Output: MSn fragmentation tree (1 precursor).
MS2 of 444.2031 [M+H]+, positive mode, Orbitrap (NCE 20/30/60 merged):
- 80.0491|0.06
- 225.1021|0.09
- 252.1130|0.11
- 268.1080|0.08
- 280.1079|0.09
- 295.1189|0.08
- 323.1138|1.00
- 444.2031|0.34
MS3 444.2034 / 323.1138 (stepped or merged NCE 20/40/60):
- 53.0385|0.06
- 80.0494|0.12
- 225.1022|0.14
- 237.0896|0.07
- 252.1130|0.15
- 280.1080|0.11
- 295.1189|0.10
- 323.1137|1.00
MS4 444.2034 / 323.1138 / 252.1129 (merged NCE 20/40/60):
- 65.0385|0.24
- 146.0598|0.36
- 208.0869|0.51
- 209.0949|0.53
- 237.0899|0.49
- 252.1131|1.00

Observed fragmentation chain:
C25H26N5O3+, minus C8H11N gives C17H15N4O3+, minus C2HNO2 gives C15H14N3O+
- Elemental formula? C25H25N5O3
- Structure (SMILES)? COc1ccc(-c2cc3nc4c(c(=O)n3[nH]2)CCN(C(=O)Nc2ccc(C)cc2C)C4)cc1
